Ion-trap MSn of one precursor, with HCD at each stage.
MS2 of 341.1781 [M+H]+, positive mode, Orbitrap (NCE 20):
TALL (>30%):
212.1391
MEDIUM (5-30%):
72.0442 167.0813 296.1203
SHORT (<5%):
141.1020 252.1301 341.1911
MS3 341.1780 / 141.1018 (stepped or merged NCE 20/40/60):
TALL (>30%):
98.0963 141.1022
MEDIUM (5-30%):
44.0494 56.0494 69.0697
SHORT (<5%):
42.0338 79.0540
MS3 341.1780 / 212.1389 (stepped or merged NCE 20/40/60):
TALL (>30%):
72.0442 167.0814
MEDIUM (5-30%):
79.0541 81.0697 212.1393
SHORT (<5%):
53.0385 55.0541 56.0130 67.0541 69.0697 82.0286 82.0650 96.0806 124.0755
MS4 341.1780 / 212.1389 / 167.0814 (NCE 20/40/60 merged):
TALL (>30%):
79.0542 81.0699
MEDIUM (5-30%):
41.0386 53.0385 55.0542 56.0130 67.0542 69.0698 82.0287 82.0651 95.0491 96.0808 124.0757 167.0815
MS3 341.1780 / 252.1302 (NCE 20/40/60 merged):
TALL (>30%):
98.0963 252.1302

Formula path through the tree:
C16H23F2N4O2+, minus C9H10F2N2O gives C7H13N2O+
C16H23F2N4O2+, minus C6H5F2N gives C10H18N3O2+, minus C2H7N gives C8H11N2O2+
C16H23F2N4O2+, minus C3H7NO2 gives C13H16F2N3+
- Neutral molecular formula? C16H22F2N4O2
- Give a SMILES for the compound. CN(C)C(=O)N1CCC(CNC(=O)Nc2c(F)cccc2F)CC1
